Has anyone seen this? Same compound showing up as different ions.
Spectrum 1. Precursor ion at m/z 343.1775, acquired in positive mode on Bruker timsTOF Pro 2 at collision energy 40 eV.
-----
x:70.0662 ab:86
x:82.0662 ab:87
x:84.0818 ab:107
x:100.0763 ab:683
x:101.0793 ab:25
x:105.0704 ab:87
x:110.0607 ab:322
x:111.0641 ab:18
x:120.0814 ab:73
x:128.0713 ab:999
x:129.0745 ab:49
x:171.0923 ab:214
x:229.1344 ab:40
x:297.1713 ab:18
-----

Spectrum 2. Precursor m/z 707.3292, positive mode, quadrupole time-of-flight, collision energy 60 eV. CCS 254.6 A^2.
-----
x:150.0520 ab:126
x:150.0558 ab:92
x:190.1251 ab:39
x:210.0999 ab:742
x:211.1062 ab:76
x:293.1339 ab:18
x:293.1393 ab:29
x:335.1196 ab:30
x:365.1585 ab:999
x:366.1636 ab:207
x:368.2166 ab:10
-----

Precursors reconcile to 342.1702 from 343.1775 as [M+H]+; 342.1700 from 707.3292 as [2M+Na]+.
Suggest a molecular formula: C18H22N4O3. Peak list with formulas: from the [2M+Na]+ precursor, 365.1585 C18H22N4NaO3+, 210.0999 C11H13N3Na+, 150.0558 C8H8NO2+. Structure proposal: O=C(CN1CCCC1C(=O)O)NCc1ccccc1Cn1cccn1. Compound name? 1-{[({2-[(1H-pyrazol-1-yl)methyl]phenyl}methyl)carbamoyl]methyl}pyrrolidine-2-carboxylic acid.
